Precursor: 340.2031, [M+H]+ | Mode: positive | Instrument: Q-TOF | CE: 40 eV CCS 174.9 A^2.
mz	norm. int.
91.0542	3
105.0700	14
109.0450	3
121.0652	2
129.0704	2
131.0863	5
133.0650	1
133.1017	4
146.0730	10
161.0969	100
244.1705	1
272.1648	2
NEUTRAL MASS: 339.1947
FORMULA: C20H25N3O2
SMILES: c1c(C2(C(=O)N3CCCC(n4ccnc4)C3)CC2)ccc(C)c1OC
